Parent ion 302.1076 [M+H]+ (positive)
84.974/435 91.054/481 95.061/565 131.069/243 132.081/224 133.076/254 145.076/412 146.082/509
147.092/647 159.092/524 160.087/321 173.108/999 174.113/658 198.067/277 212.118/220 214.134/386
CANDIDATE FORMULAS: C14H15N5OS (+2.0 ppm), C8H20ClN5O3S (+9.3 ppm), C14H12FN5O2 (+9.4 ppm); 36 CHNOPSFCl formulas within 10 ppm
FORMULA: C14H15N5OS
FRAGMENTS: 174.113 C11H14N2+, 173.108 C11H13N2+, 160.087 C9H10N3+, 159.092 C10H11N2+, 147.092 C9H11N2+, 146.082 C9H10N2+, 145.076 C9H9N2+, 91.054 C7H7+
SMILES: Cn1nccc1C1=CC2CCC(C1)N2C(=O)c1csnn1
INSTRUMENT: Bruker timsTOF Pro 2
COLLISION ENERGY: 40 eV
CCS: 171.6
